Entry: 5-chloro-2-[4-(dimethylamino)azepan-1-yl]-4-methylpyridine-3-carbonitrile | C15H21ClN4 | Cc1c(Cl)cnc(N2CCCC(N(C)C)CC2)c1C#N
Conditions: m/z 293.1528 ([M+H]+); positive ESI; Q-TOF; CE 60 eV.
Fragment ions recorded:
90.0344 17 C6H4N+
115.0297 17 C7H3N2+
117.0454 30 C7H5N2+
118.0532 31 C7H6N2+
123.9954 28 C6H3ClN+
126.0113 33 C6H5ClN+
131.0609 23 C8H7N2+
132.0689 13 C8H8N2+
151.0064 58 C7H4ClN2+
153.0221 57 C7H6ClN2+
158.0717 25 C9H8N3+
159.0798 13 C9H9N3+
165.0223 10 C8H6ClN2+
167.0378 17 C8H8ClN2+
168.0333 27 C7H7ClN3+
180.0331 45 C8H7ClN3+
192.0329 11 C9H7ClN3+
194.0487 100 C9H9ClN3+
206.0488 9 C10H9ClN3+
